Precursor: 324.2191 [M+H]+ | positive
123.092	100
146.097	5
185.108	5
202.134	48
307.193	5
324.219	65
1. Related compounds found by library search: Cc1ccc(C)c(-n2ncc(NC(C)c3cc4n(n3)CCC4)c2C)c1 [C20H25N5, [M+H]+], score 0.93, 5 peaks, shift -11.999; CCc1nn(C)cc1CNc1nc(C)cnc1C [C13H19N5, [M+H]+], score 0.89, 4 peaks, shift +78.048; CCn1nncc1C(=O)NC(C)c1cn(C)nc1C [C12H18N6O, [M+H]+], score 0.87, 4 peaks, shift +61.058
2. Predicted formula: C19H25N5
3. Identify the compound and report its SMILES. Cc1ccc(C)c(-n2ncc(NC(C)c3cc(C)n(C)n3)c2C)c1
4. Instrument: Bruker timsTOF Pro 2
5. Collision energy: 20 eV
6. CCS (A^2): 186.3
